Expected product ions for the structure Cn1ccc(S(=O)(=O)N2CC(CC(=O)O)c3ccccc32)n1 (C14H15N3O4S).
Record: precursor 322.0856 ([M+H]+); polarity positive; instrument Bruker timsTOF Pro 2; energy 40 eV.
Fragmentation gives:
177.079 15
130.066 3
118.066 100
117.058 28
91.055 3
CCS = 164.9
